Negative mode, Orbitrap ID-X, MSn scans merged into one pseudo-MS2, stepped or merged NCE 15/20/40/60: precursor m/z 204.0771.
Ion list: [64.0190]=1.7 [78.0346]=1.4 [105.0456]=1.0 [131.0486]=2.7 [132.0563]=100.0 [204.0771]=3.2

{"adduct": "[M-H]-", "precursor_ion": "C10H10N3O2-", "formula": "C10H11N3O2", "rdbe": "7", "smiles": "C(Cn1cc2cc(C)cnc2n1)C(=O)O"}
